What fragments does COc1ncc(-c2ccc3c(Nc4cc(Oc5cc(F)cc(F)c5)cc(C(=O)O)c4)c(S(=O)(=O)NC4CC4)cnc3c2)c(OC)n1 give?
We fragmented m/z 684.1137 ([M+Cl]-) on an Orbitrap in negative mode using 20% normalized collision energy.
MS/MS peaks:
**large [30-100%]** 648.1346
**medium [5-30%]** 383.0801
**small [0-5%]** 604.1447
